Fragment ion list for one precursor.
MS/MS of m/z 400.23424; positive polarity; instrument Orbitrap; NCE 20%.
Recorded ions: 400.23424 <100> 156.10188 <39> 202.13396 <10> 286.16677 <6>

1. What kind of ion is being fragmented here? [M+H]+
2. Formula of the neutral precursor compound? C21H29N5O3
3. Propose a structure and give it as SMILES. CC1CCCN(c2ccc(-c3noc(CN4CCC5(CC4)OCCO5)n3)cn2)C1
4. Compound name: 8-({3-[6-(3-methylpiperidin-1-yl)pyridin-3-yl]-1,2,4-oxadiazol-5-yl}methyl)-1,4-dioxa-8-azaspiro[4.5]decane
